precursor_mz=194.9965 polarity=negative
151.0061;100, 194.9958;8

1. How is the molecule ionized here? [M-H]-
2. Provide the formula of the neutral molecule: C8H5ClN2O2
3. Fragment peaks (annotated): 151.0061 C7H4ClN2-
4. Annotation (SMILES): O=C(O)c1n[nH]c2ccc(Cl)cc12
5. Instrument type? Orbitrap ID-X
6. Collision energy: NCE 15
